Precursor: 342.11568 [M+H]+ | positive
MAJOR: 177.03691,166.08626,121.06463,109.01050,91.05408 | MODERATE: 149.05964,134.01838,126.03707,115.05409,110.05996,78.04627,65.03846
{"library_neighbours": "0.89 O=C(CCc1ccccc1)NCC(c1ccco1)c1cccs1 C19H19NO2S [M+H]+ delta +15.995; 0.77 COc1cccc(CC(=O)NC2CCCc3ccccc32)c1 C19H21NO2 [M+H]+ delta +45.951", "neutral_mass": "341.1086", "formula": "C19H19NO3S", "fragments": "177.03691 C10H9OS+; 166.08626 C9H12NO2+; 121.06463 C8H9O+", "diagnostic_ions": "91.05408 = benzyl/tropylium", "groups": "amide; methoxy; benzene ring; furan; thiophene", "name": "N-[2-(furan-2-yl)-2-(thiophen-2-yl)ethyl]-2-(3-methoxyphenyl)acetamide", "smiles": "c1ccc(C(CNC(=O)Cc2cccc(OC)c2)c2ccco2)s1", "instrument": "Orbitrap ID-X, MSn scans merged into one pseudo-MS2", "collision_energy": "merged NCE 15/20/40/60"}
